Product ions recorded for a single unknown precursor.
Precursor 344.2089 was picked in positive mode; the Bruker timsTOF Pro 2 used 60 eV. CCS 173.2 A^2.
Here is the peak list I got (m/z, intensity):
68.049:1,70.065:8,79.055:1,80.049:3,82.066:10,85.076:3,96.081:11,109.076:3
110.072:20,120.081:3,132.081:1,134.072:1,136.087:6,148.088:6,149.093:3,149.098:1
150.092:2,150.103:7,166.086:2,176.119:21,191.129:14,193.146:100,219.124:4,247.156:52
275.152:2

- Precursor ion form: [M+H]+
- Candidate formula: C18H25N5O2
- Write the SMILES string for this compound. O=C(C1CC(=O)N(C2CC2)C1)N1CCC(c2nnc3n2CCC3)CC1
- Name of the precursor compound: 1-cyclopropyl-4-(4-{5H,6H,7H-pyrrolo[2,1-c][1,2,4]triazol-3-yl}piperidine-1-carbonyl)pyrrolidin-2-one
